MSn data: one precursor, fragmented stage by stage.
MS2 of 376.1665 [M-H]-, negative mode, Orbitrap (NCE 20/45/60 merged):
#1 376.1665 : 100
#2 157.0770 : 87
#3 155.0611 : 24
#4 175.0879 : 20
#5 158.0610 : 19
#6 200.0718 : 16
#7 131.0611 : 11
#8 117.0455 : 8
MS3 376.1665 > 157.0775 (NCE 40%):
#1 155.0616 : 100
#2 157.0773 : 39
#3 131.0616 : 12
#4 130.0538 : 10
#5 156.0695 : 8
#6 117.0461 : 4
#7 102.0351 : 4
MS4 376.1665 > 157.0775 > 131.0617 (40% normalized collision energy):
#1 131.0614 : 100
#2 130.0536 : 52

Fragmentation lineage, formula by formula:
C22H22N3O3- -(C12H13NO3)-> C10H9N2- -(C2H2)-> C8H7N2-
Formula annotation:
C22H23N3O3
Structure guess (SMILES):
O=C1Cc2cc(CCCC(=O)Nc3ccccc3N3CCCC3=O)ccc2N1
